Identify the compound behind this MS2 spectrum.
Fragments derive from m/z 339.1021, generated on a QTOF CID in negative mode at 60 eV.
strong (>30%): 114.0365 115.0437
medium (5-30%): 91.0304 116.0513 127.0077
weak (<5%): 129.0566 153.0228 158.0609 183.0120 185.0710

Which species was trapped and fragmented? [M-H]-. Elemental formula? C18H17ClN4O. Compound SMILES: O=C(c1ccc2cc[nH]c2c1)N1CCN(c2ccncc2Cl)CC1.
